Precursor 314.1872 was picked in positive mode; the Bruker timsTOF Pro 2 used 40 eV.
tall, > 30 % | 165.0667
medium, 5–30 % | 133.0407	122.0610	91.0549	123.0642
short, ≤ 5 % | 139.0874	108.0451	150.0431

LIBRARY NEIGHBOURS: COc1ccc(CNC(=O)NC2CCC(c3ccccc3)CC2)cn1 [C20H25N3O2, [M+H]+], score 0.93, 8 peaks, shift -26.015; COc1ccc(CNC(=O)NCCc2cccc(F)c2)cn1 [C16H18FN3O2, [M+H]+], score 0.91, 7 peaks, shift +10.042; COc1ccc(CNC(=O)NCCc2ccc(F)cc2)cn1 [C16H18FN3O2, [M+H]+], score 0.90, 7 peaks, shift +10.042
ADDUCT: [M+H]+
NEUTRAL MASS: 313.1790
FORMULA: C18H23N3O2
SMILES: COc1ccc(CNC(=O)NC(c2ccccc2)C(C)C)cn1
